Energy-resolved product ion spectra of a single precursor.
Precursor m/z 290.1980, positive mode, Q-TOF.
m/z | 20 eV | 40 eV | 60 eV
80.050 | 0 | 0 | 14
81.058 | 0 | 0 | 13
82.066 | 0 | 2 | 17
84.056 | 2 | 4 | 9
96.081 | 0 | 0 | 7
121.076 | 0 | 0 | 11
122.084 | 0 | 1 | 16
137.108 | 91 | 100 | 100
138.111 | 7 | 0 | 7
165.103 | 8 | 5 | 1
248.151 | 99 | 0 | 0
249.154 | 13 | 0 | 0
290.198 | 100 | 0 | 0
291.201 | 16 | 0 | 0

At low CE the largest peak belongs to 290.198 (C15H24N5O+); by high CE, 137.108 (C8H13N2+) is largest.
ADDUCT: [M+H]+
FRAGMENTS: 248.151 C12H18N5O+; 137.108 C8H13N2+; 122.084 C7H10N2+; 121.076 C7H9N2+; 80.050 C5H6N+
FORMULA: C15H23N5O
SMILES: Cc1nn(C)c(C)c1C(C)C(=O)Nc1ccnn1C(C)C
